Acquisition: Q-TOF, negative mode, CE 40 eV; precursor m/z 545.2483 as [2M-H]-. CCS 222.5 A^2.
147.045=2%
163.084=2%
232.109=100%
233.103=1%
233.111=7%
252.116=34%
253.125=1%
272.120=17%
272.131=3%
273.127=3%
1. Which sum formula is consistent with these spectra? C12H17F2N3O2
2. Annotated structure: Cc1[nH]nc(C(F)F)c1NC(=O)CC1CCOCC1
